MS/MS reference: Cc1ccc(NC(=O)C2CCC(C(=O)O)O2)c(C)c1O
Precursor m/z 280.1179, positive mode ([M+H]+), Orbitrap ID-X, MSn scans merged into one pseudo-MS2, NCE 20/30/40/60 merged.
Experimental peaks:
280.1187	40
234.1128	100
206.1177	72
190.0863	85
188.1071	56
178.0864	48
175.0628	26
173.0836	34
163.0627	22
146.0600	19
138.0913	74
123.0677	19
115.0390	19
95.0491	21
87.0440	61
69.0333	62
